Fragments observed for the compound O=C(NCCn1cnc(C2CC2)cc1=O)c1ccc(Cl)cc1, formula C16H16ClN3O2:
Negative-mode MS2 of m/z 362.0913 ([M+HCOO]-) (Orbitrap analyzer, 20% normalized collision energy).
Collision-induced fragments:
(44.9978,10);(135.0561,100);(316.0857,84)
